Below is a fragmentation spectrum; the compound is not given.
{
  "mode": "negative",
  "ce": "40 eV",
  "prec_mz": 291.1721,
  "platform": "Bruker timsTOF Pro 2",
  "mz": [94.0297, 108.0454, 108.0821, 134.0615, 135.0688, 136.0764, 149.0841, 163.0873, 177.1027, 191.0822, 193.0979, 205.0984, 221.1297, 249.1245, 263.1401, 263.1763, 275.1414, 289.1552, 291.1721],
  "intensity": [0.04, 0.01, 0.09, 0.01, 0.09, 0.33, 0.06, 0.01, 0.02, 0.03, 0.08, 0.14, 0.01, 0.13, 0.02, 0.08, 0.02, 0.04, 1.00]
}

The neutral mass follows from [M-H]- as 291.1721 + 1.0073 = 292.1794 Da.
There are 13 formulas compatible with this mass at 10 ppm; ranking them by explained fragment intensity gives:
C16H24N2O3 +2.3 ppm, 98%
C9H24N8OS 0.0 ppm, 94%
C9H21FN8O2 +7.6 ppm, 77%
C10H25N6O2P +5.9 ppm, 73%
C11H25ClN6O +5.3 ppm, 53%
Taking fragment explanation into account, C16H24N2O3 ranks highest (+2.3 ppm; RDBE 6).
Assigned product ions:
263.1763 C15H23N2O2-, loss of carbon monoxide (CO)
249.1245 C13H17N2O3-, loss of propene (C3H6)
205.0984 C11H13N2O2-, loss of C5H10O
193.0979 C10H13N2O2-, loss of C6H10O
136.0764 C8H10NO-, loss of C8H13NO2
135.0688 C8H9NO-, loss of C8H14NO2
108.0821 C7H10N-, loss of C9H13NO3
Explained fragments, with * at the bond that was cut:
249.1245 *c1cc(C(=O)N(C)CC2CCCOC2)cc(O)n1
205.0984 *CN(C)C(=O)c1cc(O)nc(C(C)C)c1
193.0979 *N(C)C(=O)c1cc(O)nc(C(C)C)c1
136.0764 *c1cc(O)nc(C(C)C)c1
Correct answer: CC(C)c1cc(C(=O)N(C)CC2CCCOC2)cc(O)n1 with formula C16H24N2O3
